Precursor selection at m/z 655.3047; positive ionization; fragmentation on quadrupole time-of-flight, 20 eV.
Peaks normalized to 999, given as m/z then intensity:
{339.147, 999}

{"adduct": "[2M+Na]+", "formula": "C13H24N4O3S"}
